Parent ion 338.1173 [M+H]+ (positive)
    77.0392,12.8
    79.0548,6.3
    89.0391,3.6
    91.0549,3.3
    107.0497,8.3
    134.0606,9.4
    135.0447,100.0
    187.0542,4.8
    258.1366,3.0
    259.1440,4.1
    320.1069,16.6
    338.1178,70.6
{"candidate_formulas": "C15H19N3O4S (+1.2 ppm), C10H20ClN7O2S (+3.7 ppm), C15H22ClF2NOS (+6.4 ppm), C11H12F5N7 (+7.7 ppm); 67 CHNOPSFCl formulas within 10 ppm", "formula": "C15H19N3O4S", "fragments": "320.1069 C15H18N3O3S+; 135.0447 C8H7O2+; 77.0392 C6H5+", "diagnostic_ions": "91.0549 = benzyl/tropylium; 77.0392 = phenyl", "smiles": "N(Cc1cccc(C(=O)O)c1)S(=O)(=O)c1cn(C)c(C(C)C)n1", "instrument": "Bruker timsTOF Pro 2", "collision_energy": "stepped 20/40/60 eV", "ccs": "171.2"}
